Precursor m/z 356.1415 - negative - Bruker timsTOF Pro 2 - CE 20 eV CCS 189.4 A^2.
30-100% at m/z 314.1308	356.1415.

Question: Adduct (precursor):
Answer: [M-H]-
Question: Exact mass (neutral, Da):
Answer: 357.1489
Question: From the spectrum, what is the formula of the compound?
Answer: C19H20FN3O3
Question: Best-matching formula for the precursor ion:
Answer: C19H19FN3O3-
Question: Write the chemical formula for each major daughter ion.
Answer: 314.1308 C17H17FN3O2-
Question: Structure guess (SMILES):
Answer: CC(=O)N1CCCC1C(=O)NCc1ccnc(Oc2ccc(F)cc2)c1
